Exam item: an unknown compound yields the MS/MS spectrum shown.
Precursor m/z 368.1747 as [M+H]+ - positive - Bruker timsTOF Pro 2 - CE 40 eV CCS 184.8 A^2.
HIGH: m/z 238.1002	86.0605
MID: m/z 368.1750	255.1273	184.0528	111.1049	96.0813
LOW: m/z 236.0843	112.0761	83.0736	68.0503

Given [M+H]+, one obtains M = 368.1747 - 1.0073 = 367.1674 Da.
Elemental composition C18H26ClN3O3 (+3.1 ppm, RDBE 7), picked from 59 formulas within 10 ppm.
Peak-by-peak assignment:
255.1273 C13H20ClN2O+, loss of C5H7NO2
238.1002 C13H17ClNO+, loss of C5H10N2O2
236.0843 C13H15ClNO+, loss of C5H12N2O2
184.0528 C9H11ClNO+, loss of C9H16N2O2
111.1049 C7H13N+, loss of C11H14ClN2O3
96.0813 C6H10N+, loss of C12H17ClN2O3
86.0605 C4H8NO+, loss of C14H19ClN2O2
83.0736 C5H9N+, loss of C13H18ClN2O3
68.0503 C4H6N+, loss of C14H21ClN2O3
Fragment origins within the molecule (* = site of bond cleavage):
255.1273 *NC1CCN(CCOc2ccc(Cl)cc2)CC1
238.1002 *C1CCN(CCOc2ccc(Cl)cc2)CC1
236.0843 *C1CCN(CCOc2ccc(Cl)cc2)CC1
111.1049 *CCN1CCC(*)CC1
Output: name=N-{1-[2-(4-chlorophenoxy)ethyl]piperidin-4-yl}-4-hydroxypyrrolidine-2-carboxamide; formula=C18H26ClN3O3; smiles=O=C(NC1CCN(CCOc2ccc(Cl)cc2)CC1)C1CC(O)CN1
